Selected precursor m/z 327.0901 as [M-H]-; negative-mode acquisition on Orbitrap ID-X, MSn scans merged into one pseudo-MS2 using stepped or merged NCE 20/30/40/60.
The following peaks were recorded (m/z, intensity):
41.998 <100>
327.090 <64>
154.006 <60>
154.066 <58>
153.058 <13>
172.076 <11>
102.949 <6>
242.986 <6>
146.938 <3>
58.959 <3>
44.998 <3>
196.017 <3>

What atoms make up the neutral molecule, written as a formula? C18H17ClN2O2
Best-matching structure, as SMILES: O=C(NC(CO)Cc1c[nH]c2ccccc12)c1ccc(Cl)cc1
